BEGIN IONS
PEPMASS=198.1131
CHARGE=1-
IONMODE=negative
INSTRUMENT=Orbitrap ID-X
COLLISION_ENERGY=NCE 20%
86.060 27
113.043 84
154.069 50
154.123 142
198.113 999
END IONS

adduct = [M-H]-
candidate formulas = C10H17NO3 (-2.3 ppm)
formula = C10H17NO3
smiles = C(=O)(C(C)C)N1CCC(C(=O)O)CC1
